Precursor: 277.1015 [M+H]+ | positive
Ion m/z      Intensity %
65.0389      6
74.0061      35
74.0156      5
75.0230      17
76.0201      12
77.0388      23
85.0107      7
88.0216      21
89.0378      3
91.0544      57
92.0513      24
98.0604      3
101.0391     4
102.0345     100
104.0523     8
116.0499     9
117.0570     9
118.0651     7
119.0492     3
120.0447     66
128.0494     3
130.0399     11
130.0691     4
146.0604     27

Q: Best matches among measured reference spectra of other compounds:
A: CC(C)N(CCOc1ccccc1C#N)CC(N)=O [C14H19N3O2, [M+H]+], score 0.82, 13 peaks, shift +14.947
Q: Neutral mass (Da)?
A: 276.0932
Q: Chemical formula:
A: C14H16N2O2S
Q: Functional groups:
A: amide; nitrile; thioether; benzene ring
Q: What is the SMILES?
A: CC(Oc1ccccc1C#N)C(=O)N1CCSCC1
Q: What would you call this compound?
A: 2-{[1-oxo-1-(thiomorpholin-4-yl)propan-2-yl]oxy}benzonitrile
Q: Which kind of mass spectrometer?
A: Bruker timsTOF Pro 2
Q: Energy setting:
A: 60 eV
Q: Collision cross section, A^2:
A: 158.5
